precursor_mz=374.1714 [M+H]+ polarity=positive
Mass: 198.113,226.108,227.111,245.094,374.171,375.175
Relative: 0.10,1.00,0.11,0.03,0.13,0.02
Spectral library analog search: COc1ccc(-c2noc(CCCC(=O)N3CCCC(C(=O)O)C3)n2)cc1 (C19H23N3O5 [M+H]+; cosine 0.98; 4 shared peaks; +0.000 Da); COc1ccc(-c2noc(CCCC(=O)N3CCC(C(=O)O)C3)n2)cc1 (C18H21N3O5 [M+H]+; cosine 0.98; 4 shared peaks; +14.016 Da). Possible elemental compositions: C19H23N3O5 (+0.9 ppm), C14H26F3N3O3S (-1.5 ppm), C16H33Cl2NO2S (+8.6 ppm); 76 CHNOPSFCl formulas within 10 ppm. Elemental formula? C19H23N3O5. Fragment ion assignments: 198.113 C10H16NO3+. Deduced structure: COc1ccc(-c2noc(CCCC(=O)N3CCC(C)(C(=O)O)C3)n2)cc1. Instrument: Bruker timsTOF Pro 2. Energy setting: 20 eV. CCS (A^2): 191.5.
